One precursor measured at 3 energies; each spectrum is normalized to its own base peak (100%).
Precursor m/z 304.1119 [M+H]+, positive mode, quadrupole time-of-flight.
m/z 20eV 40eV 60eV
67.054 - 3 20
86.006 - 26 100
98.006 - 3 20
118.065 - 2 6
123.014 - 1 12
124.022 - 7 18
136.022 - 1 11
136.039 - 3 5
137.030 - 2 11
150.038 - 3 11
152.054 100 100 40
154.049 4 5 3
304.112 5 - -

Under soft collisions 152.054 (C8H10NS+) leads; under hard collisions 86.006 (C3H4NS+) leads.
{"fragments": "152.054 C8H10NS+; 150.038 C8H8NS+; 137.030 C7H7NS+; 136.022 C7H6NS+; 124.022 C6H6NS+; 123.014 C6H5NS+; 98.006 C4H4NS+; 86.006 C3H4NS+", "formula": "C15H17N3O2S", "name": "5-cyclopropyl-N-[1-(1,3-thiazol-2-yl)cyclopentyl]-1,2-oxazole-3-carboxamide", "smiles": "O=C(NC1(c2nccs2)CCCC1)c1cc(C2CC2)on1"}
